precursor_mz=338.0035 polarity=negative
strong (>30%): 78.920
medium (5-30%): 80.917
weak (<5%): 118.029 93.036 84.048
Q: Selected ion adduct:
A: [M-H]-
Q: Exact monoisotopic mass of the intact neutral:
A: 339.0106
Q: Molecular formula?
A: C14H14BrNO4
Q: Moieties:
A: carboxylic acid, amide, benzene ring, aryl bromide
Q: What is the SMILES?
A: O=C(O)C1(C(=O)NC2CCOc3c(Br)cccc32)CC1
Q: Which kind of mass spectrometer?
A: Bruker timsTOF Pro 2
Q: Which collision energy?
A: 60 eV
Q: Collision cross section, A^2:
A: 173.3
